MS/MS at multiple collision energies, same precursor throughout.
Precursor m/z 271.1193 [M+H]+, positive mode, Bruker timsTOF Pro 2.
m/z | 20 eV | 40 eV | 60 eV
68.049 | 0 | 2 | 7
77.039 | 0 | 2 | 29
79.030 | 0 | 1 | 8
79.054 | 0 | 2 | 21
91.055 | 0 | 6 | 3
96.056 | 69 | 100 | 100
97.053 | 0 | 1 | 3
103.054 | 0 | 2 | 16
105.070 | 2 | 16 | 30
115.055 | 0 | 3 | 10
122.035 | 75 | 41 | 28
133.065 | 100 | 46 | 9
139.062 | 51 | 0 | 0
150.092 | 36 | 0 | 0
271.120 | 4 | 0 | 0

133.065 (C9H9O+) dominates at low energy and 96.056 (C4H6N3+) at high energy.
{"fragments": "150.092 C9H12NO+; 139.062 C5H7N4O+; 133.065 C9H9O+; 122.035 C5H4N3O+; 115.055 C9H7+; 105.070 C8H9+; 103.054 C8H7+; 96.056 C4H6N3+", "formula": "C14H14N4O2", "name": "3-[(1S,2R)-2-hydroxy-2,3-dihydro-1H-inden-1-yl]-1-(pyridazin-3-yl)urea", "smiles": "c1cnnc(NC(=O)NC2c3ccccc3CC2O)c1"}
